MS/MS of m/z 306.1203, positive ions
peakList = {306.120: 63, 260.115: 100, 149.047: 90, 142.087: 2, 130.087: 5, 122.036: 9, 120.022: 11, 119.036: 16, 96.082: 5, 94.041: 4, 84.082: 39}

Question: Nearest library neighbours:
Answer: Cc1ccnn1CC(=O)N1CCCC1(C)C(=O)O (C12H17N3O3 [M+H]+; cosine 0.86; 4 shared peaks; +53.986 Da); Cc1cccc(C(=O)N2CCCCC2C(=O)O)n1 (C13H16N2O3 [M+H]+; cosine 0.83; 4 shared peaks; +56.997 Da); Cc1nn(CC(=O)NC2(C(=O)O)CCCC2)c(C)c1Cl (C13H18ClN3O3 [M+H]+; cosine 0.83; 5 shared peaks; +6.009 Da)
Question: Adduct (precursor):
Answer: [M+H]+
Question: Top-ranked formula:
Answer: C13H15N5O4
Question: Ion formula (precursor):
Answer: C13H16N5O4+
Question: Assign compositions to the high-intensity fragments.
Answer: 260.115 C12H14N5O2+, 149.047 C6H5N4O+, 84.082 C5H10N+
Question: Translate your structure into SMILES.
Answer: CC1CCC(C(=O)O)N1C(=O)Cn1[nH]cc2c(=O)ncnc1-2
Question: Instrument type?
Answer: Bruker timsTOF Pro 2
Question: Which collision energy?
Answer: 20/40/60 eV combined
Question: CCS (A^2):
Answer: 170.1
